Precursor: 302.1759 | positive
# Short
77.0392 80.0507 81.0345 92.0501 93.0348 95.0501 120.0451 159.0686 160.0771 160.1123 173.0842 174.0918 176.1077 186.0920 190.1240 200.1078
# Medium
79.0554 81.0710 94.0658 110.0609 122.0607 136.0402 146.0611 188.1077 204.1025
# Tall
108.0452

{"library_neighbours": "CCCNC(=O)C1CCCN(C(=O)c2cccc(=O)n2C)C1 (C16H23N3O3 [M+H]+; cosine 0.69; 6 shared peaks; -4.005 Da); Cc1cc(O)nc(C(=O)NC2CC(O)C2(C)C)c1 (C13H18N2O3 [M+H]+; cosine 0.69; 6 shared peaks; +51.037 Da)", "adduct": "[M+H]+", "neutral_mass": "301.1678", "candidate_formulas": "C13H26F3NOS (-0.3 ppm), C15H24FNO4 (-1.0 ppm), C10H25ClFN5O2 (+1.8 ppm), C18H23NO3 (+2.8 ppm), C12H24N5O2P (+6.2 ppm); 17 CHNOPSFCl formulas within 10 ppm", "formula": "C18H23NO3", "fragments": "188.1077 C12H14NO+, 146.0611 C9H8NO+, 136.0402 C7H6NO2+, 122.0607 C7H8NO+, 110.0609 C6H8NO+, 108.0452 C6H6NO+, 81.0710 C6H9+, 79.0554 C6H7+", "name": "N-(4-{[(1R,2R)-2-hydroxycyclohexyl]oxy}phenyl)cyclopent-3-ene-1-carboxamide", "smiles": "O=C(Nc1ccc(OC2CCCCC2O)cc1)C1CC=CC1", "instrument": "Bruker timsTOF Pro 2", "collision_energy": "40 eV", "ccs": "181.6"}
